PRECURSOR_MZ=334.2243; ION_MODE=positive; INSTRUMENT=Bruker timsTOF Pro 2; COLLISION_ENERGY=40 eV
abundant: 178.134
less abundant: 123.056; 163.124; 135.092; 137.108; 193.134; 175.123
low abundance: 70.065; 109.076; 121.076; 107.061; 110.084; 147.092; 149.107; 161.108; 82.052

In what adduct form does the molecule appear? [M+H]+. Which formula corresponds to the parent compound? C17H27N5O2. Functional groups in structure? amide; tertiary amine; piperidine; pyrazole. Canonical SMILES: C1CN(CC(=O)N2CCCC(C(N)=O)C2)CCC1c1ccnn1C.
